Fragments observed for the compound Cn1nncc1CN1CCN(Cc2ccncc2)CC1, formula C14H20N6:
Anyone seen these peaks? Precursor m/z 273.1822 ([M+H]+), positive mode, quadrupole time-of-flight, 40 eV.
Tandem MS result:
70.0657 (20, C4H8N+), 80.0500 (75, C5H6N+), 92.0499 (36, C6H6N+), 98.0842 (24, C5H10N2+), 106.0655 (32, C7H8N+), 133.0763 (12, C8H9N2+), 147.0919 (100, C9H11N2+), 190.1339 (38, C11H16N3+)
CCS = 169.8
